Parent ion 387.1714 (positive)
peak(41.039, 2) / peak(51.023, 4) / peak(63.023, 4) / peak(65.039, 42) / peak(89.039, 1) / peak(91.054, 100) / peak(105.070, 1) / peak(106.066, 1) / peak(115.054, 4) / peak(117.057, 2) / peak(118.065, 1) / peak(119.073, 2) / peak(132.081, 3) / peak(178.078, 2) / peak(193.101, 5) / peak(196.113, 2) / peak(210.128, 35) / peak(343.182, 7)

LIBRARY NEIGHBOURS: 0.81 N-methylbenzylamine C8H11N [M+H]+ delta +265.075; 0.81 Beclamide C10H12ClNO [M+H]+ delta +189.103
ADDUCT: [M+H]+
CANDIDATE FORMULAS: C21H23FN2O4 (-0.2 ppm), C23H27ClO3 (-1.9 ppm), C12H26N4O10 (-2.0 ppm), C20H28ClFO4 (-4.9 ppm); 52 CHNOPSFCl formulas within 5 ppm
FORMULA: C21H23FN2O4
PRECURSOR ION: C21H24FN2O4+
FRAGMENTS: 343.182 C20H24FN2O2+; 210.128 C15H16N+; 115.054 C9H7+; 91.054 C7H7+; 51.023 C4H3+
SMILES: CC(NC(=O)C(Cc1ccccc1)NC(=O)OCc1ccccc1)C(=O)CF
INSTRUMENT: Orbitrap ID-X, MSn scans merged into one pseudo-MS2
COLLISION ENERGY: merged NCE 15/20/40/60
